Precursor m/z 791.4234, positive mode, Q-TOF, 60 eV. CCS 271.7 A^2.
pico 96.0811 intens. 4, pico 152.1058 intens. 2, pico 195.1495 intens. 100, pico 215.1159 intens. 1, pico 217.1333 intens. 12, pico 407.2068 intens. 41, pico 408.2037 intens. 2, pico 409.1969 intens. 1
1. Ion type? [2M+Na]+
2. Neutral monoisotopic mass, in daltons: 384.2161
3. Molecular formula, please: C21H28N4O3
4. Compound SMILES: COc1cc(-c2noc(CN3CCC(C(=O)N4CCCC4)CC3)n2)ccc1C
